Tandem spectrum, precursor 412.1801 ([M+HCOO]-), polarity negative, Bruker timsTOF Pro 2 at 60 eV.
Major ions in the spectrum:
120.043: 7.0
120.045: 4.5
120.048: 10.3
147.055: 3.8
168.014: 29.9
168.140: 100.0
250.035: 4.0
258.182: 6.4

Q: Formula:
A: C19H29NO4S
Q: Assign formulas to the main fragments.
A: 168.140 C10H18NO-, 168.014 C7H6NO2S-
Q: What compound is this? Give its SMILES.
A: c1(CNC(=O)CC(C)C2CCCCC2)ccc(S(=O)(=O)CCO)cc1
